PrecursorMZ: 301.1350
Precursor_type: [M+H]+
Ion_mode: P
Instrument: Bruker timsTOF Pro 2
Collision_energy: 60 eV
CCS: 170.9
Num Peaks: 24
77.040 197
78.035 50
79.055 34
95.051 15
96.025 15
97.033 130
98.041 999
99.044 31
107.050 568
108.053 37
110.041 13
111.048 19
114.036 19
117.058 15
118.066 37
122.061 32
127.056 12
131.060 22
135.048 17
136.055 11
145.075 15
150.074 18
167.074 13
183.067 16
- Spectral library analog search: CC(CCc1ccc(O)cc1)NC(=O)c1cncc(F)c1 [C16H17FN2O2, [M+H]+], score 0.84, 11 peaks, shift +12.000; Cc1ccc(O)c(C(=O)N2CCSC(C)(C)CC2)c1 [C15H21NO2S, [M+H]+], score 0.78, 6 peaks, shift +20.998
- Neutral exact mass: 300.1274
- Candidate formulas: C17H17FN2O2 (+1.1 ppm), C9H21FN4O4S (+3.2 ppm), C16H22ClFO2 (-5.0 ppm), C13H26Cl2O3 (+6.1 ppm), C10H22FN2O5P (+9.0 ppm); 36 CHNOPSFCl formulas within 10 ppm
- Write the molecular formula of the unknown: C17H17FN2O2
- Note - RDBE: 10
- Structure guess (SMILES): C1(CN(Cc2ccc(O)cc2)C(=O)c2ccncc2F)CC1
- Any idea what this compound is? N-(cyclopropylmethyl)-3-fluoro-N-[(4-hydroxyphenyl)methyl]pyridine-4-carboxamide
